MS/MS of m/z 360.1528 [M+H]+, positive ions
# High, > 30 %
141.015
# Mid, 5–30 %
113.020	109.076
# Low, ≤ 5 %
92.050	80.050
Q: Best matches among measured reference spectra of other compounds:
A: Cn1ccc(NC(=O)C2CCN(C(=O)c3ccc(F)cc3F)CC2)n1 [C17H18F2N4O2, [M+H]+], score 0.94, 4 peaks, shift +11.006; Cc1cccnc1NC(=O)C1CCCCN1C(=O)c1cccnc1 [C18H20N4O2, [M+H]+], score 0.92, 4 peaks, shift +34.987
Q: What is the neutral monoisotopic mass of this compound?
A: 359.1445
Q: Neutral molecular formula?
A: C19H19F2N3O2
Q: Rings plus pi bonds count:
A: 11
Q: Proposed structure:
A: O=C(NCc1cccnc1)C1CCN(C(=O)c2ccc(F)cc2F)CC1
Q: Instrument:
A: Bruker timsTOF Pro 2
Q: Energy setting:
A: 60 eV
Q: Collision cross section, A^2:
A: 176.4
